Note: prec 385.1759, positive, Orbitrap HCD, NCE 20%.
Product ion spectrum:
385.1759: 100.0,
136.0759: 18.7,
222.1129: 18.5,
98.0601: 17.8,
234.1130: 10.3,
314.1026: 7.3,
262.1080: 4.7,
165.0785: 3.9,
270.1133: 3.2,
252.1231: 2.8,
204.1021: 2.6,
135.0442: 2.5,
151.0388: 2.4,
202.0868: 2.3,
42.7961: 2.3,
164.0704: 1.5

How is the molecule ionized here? [M+H]+
Neutral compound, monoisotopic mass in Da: 384.1685
Which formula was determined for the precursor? C21H25N2O5+
Assigned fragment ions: 222.1129 C12H16NO3+; 136.0759 C8H10NO+; 98.0601 C5H8NO+
Give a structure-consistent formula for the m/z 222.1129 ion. C12H16NO3+
Neutral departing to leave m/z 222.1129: C9H9NO2
Are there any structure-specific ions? 135.0442 = methylenedioxybenzyl or methoxybenzoyl
What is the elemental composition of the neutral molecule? C21H24N2O5
Hydrogen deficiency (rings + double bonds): 11
Which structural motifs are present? amide, methoxy, benzene ring, pyrrolidine
Please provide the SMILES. c1(OCC(=O)Nc2ccc(OC)cc2)ccc(C(=O)N2CCCC2)cc1OC
